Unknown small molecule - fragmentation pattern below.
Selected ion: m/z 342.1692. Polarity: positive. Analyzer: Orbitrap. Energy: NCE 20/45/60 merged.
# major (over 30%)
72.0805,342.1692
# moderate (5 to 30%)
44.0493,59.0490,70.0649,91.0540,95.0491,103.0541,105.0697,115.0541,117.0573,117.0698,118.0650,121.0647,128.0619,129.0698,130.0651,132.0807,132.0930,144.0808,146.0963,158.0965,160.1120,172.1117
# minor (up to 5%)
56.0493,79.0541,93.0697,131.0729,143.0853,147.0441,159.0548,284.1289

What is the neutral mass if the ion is [M+H]+? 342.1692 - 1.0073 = 341.1619 Da.
Against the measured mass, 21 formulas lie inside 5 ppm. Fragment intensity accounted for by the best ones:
C15H24ClN5O2 +0.2 ppm, 99%
C14H24N5O3P +0.7 ppm, 100%
C13H20FN7O3 +2.2 ppm, 99%
C20H23NO4 -2.3 ppm, 99%
C13H23N7O2S -4.3 ppm, 100%
Coverage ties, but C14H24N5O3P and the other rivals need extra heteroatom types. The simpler C20H23NO4 is right (-2.3 ppm; RDBE 10).
Given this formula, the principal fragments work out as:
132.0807 C9H10N+, loss of C11H14O4
130.0651 C9H8N+, loss of C11H16O4
117.0698 C9H9+, loss of C11H15NO4
105.0697 C8H9+, loss of C12H15NO4
103.0541 C8H7+, loss of C12H17NO4
91.0540 C7H7+, loss of C13H17NO4; benzyl/tropylium
72.0805 C4H10N+, loss of C16H14O4
Substructure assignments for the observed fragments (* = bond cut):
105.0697 *CC(*)c1ccccc1
103.0541 *CC(*)c1ccccc1
91.0540 *C(*)c1ccccc1
Confirmed: CC1CN(CCOc2cccc(C(=O)O)c2)CC(c2ccccc2)O1 (C20H23NO4).
